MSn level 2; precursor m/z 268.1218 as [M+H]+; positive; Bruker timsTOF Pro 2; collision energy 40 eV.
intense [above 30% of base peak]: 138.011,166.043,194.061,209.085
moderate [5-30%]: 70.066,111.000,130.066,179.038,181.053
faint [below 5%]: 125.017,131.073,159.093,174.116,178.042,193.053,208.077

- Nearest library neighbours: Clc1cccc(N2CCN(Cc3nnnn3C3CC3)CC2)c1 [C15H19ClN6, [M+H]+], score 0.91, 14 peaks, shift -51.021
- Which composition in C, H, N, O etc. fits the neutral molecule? C13H18ClN3O
- Top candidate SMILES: NC(=O)CCN1CCN(c2ccccc2Cl)CC1
- Compound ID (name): 3-[4-(2-chlorophenyl)piperazin-1-yl]propanamide
